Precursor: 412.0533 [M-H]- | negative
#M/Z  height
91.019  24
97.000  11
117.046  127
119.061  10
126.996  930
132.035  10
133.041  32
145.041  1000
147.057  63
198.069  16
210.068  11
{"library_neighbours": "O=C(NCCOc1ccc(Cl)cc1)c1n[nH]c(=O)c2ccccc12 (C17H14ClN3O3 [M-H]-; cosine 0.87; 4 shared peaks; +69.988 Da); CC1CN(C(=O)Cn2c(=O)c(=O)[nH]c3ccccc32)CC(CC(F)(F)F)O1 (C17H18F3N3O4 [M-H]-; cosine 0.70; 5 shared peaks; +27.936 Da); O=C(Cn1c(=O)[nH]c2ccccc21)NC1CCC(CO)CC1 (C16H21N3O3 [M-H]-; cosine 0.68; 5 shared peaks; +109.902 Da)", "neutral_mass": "413.0601", "candidate_formulas": "C20H16ClN3O3S (+1.2 ppm), C15H16FN5O4S2 (-5.3 ppm), C21H17ClNO4P (+5.3 ppm), C19H13F2N5S2 (+6.1 ppm), C14H14F3NO10 (+8.7 ppm); 238 CHNOPSFCl formulas within 10 ppm", "formula": "C20H16ClN3O3S", "fragments": "147.057 C8H7N2O-; 145.041 C8H5N2O-; 133.041 C7H5N2O-; 126.996 C6H4ClO-; 117.046 C7H5N2-", "smiles": "s1c(COc2ccc(Cl)cc2)nc(C)c1C(=O)N1CC(=O)Nc2ccccc21", "instrument": "Bruker timsTOF Pro 2", "collision_energy": "60 eV", "ccs": "198.7"}
